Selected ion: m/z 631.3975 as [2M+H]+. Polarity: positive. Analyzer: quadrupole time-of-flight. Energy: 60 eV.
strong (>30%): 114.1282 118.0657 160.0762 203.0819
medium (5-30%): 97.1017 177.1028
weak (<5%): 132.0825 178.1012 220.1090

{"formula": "C18H25N3O2", "fragments": "203.0819 C11H11N2O2+, 160.0762 C10H10NO+, 118.0657 C8H8N+", "smiles": "CCCC1(CNC(=O)NCC2CC(=O)Nc3ccccc32)CC1"}
